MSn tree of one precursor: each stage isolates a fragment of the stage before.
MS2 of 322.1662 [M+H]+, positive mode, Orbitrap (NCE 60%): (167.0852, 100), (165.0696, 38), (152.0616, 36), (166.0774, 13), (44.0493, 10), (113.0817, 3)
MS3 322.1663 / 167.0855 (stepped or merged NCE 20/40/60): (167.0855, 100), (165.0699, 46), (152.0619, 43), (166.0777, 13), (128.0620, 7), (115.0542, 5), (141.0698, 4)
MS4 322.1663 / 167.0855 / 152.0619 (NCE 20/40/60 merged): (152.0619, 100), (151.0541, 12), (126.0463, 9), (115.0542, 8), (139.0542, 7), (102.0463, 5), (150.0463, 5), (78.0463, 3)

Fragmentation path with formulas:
C18H20N5O+, minus C5H9N5O gives C13H11+, minus CH3 gives C12H8+
formula: C18H19N5O
smiles: O=C(NCCn1nccn1)NC(c1ccccc1)c1ccccc1
